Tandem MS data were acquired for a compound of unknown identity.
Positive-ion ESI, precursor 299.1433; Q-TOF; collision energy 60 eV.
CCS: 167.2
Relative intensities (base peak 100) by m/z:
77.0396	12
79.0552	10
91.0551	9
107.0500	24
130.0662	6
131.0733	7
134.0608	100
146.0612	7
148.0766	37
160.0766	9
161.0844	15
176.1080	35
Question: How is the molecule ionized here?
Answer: [M+H]+
Question: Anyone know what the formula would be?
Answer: C14H22N2O3S
Question: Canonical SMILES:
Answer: CCS(=O)(=O)NCCN1CC(C)Oc2ccc(C)cc21
